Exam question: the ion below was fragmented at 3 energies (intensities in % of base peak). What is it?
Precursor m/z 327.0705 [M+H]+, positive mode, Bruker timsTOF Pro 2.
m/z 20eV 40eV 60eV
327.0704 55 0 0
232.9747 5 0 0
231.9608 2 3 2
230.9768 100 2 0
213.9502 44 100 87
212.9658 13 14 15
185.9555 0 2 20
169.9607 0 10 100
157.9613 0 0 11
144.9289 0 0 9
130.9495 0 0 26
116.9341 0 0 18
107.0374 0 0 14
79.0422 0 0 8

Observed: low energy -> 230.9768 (C7H8BrN2O2+) base peak; high energy -> 169.9607 (C6H5BrN+) base peak.
Fragments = 230.9768 C7H8BrN2O2+, 213.9502 C7H5BrNO2+, 212.9658 C7H6BrN2O+, 185.9555 C6H5BrNO+, 169.9607 C6H5BrN+, 157.9613 C5H5BrN+, 107.0374 C6H5NO+
Formula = C14H19BrN2O2
Smiles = Cn1cc(Br)c(=O)c(C(=O)NC2CCCCCC2)c1
